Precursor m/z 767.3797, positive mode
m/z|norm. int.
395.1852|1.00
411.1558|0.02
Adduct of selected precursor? [2M+Na]+
Theoretical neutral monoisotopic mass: 372.1950
MolecularFormula: C23H24N4O
MS2 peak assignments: 395.1852 C23H24N4NaO+
Instrument: Bruker timsTOF Pro 2
Energy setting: 20 eV
CCS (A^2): 270.1
